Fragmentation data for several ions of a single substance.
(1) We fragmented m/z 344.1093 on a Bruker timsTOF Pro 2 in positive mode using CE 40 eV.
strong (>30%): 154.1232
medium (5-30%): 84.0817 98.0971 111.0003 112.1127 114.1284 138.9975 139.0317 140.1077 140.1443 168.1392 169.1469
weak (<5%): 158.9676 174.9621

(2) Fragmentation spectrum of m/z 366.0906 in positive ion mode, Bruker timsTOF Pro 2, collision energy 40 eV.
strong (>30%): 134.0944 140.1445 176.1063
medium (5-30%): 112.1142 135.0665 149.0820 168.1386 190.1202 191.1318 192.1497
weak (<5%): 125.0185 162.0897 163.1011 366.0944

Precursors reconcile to 343.1020 from 344.1093 as [M+H]+; 343.1014 from 366.0906 as [M+Na]+.
What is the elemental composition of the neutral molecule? C16H22ClNO3S
Major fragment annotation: from the [M+Na]+ precursor, 168.1386 C10H18NO+, 149.0820 C7H12NNaO+, 140.1445 C9H18N+, 134.0944 C7H13NNa+, 112.1142 C7H14N+
What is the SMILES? CC1CC(C)CN(C(=O)C(C)S(=O)(=O)c2ccccc2Cl)C1
